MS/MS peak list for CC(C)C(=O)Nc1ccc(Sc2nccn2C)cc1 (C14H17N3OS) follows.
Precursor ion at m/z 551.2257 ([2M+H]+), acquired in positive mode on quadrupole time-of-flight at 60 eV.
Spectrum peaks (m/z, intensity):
276.115 : 100 (C14H18N3OS+)
113.016 : 82 (C4H5N2S+)
206.076 : 26 (C10H12N3S+)
71.990 : 15
93.057 : 10 (C6H7N+)
134.059 : 7
